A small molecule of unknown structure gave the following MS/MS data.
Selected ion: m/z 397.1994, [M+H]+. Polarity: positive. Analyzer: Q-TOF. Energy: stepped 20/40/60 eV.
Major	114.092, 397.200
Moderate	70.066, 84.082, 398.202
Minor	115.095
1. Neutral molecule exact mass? 396.1910
2. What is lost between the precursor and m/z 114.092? C14H13N5O2
3. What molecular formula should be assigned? C20H24N6O3
4. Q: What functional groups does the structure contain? amide, tertiary amine, pyridine, morpholine, pyrazole
5. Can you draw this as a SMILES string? Cc1noc2nc(C3CC3)cc(C(=O)Nc3cnn(CCN4CCOCC4)c3)c12
